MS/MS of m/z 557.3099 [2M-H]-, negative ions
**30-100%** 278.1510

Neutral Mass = 279.1583
Formula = C14H21N3O3
Smiles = Cc1nn(C)c(C)c1CC(=O)N1CCC(C(=O)O)CC1
Name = 1-[2-(1,3,5-trimethyl-1H-pyrazol-4-yl)acetyl]piperidine-4-carboxylic acid
Instrument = Bruker timsTOF Pro 2
Collision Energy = 20 eV
Ccs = 233.9
